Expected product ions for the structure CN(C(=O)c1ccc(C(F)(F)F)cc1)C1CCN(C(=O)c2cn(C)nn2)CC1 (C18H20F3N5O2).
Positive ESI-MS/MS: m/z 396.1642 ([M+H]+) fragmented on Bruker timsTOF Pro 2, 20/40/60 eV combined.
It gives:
- LARGE (over 30%): 82.066	84.045	165.103	173.022	193.109	269.127	396.165
- MEDIUM (5 to 30%): 80.050	82.029	94.066	108.082	109.085	110.036	122.093	137.108	139.062	145.027	186.053	206.140
Collision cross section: 192.3
